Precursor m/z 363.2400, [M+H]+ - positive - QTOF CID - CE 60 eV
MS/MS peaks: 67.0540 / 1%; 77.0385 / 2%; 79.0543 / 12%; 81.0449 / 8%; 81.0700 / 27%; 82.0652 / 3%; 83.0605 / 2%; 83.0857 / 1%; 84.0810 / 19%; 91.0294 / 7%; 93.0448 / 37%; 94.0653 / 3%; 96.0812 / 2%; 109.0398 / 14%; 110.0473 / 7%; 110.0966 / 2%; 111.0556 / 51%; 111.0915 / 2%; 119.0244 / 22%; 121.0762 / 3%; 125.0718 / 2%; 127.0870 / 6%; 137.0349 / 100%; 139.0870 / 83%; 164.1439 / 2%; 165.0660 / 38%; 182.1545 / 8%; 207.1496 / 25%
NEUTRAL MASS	362.2318
PRECURSOR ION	C19H31N4O3+
FRAGMENTS	165.0660 C8H9N2O2+, 139.0870 C7H11N2O+, 137.0349 C6H5N2O2+, 111.0556 C5H7N2O+, 93.0448 C5H5N2+
FORMULA	C19H30N4O3
RDBE	7
SMILES	CCn1cccc(NC(=O)NC2CCN(C3CCCCC3O)CC2)c1=O
